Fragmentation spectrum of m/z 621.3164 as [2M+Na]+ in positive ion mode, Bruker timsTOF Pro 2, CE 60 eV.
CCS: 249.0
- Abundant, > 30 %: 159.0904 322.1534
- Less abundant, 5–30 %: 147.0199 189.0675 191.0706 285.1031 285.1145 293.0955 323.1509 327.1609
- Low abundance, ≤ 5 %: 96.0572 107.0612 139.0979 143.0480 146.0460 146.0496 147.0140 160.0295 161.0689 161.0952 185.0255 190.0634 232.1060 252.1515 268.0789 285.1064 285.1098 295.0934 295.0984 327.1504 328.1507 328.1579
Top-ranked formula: C17H21N3O2. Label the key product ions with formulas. 322.1534 C17H21N3NaO2+, 159.0904 C8H12N2Na+, 107.0612 C6H7N2+. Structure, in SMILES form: Cc1ccc(CN(C)C(=O)NC2CCCc3occc32)nc1.
